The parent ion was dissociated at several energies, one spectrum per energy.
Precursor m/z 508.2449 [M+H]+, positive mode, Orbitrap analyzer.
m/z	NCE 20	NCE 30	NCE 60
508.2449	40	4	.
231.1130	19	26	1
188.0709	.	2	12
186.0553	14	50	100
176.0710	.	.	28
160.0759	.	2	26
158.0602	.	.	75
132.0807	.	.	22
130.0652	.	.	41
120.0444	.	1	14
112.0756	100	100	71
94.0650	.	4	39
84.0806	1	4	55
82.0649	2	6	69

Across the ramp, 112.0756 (C6H10NO+) is the base peak at the low end and 186.0553 (C11H8NO2+) at the high end.
fragments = 231.1130 C13H15N2O2+; 188.0709 C11H10NO2+; 186.0553 C11H8NO2+; 176.0710 C10H10NO2+; 160.0759 C10H10NO+; 158.0602 C10H8NO+; 132.0807 C9H10N+; 130.0652 C9H8N+
formula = C29H29N7O2
class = Anilides
name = JNK-IN-8
smiles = Cc1cc(NC(=O)c2cccc(NC(=O)C=CCN(C)C)c2)ccc1Nc1nccc(-c2cccnc2)n1
